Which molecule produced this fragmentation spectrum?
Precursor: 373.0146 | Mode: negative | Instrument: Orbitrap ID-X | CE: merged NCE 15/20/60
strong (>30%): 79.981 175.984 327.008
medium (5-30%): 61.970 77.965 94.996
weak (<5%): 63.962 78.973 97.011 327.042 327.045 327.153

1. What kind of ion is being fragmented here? [M+HCOO]-
2. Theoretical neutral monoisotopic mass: 328.0163
3. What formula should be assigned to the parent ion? C11H12F3N2O5S2-
4. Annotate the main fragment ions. 327.008 C10H10F3N2O3S2-, 79.981 H2NO2S-, 77.965 NO2S-
5. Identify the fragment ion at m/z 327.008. C10H10F3N2O3S2-
6. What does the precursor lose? CH2O2 (formic acid from the adduct) to 327.008
7. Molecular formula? C10H11F3N2O3S2
8. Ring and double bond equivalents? 5
9. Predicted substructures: amide; sulfonamide; thiophene; trifluoromethyl
10. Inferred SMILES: NS(=O)(=O)c1ccc(CC(=O)NC2(C(F)(F)F)CC2)s1
